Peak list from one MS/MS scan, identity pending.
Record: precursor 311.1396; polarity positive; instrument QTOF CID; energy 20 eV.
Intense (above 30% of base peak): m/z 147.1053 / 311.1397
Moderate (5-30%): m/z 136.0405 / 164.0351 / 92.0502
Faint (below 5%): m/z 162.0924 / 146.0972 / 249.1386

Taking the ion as [M+H]+, the neutral mass is 311.1396 - 1.0073 = 310.1323 Da.
Within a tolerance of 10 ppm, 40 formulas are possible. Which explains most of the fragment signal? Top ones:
C11H18N8OS -0.3 ppm, 100%
C15H19FN2O4 -1.8 ppm, 100%
C18H18N2O3 +1.9 ppm, 100%
Tied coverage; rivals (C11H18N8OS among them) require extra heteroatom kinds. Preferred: C18H18N2O3, +1.9 ppm, RDBE 11.
Fragment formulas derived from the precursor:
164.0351 C8H6NO3+, loss of C10H13N
162.0924 C10H12NO+, loss of C8H7NO2
147.1053 C10H13N+, loss of C8H6NO3
136.0405 C7H6NO2+, loss of C11H13NO
92.0502 C6H6N+, loss of C12H13NO3
Fragment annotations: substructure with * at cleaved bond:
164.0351 *C(=O)Cc1ccccc1[N+](=O)[O-]
147.1053 *Nc1cccc2c1CCCC2
136.0405 *Cc1ccccc1[N+](=O)[O-]
Annotated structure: 2-(2-nitrophenyl)-N-(5,6,7,8-tetrahydronaphthalen-1-yl)acetamide (C18H18N2O3), O=C(Cc1ccccc1[N+](=O)[O-])Nc1cccc2c1CCCC2
